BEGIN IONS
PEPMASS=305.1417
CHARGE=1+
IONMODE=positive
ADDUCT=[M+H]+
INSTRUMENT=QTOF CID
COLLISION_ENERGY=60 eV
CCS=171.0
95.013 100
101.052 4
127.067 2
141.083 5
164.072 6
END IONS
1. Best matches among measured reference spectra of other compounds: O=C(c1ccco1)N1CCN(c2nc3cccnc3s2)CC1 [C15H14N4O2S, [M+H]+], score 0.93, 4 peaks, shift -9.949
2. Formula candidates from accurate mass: C15H17FN4O2 (+2.9 ppm), C18H24S2 (+8.2 ppm), C10H20N6O3S (+8.8 ppm); 34 CHNOPSFCl formulas within 10 ppm
3. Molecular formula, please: C15H17FN4O2
4. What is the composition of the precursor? C15H18FN4O2+
5. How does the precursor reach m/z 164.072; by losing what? C6H8FN3
6. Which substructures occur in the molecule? amide, piperazine, furan, pyrimidine, aryl fluoride
7. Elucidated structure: Cc1nc(C)c(F)c(N2CCN(C(=O)c3ccco3)CC2)n1
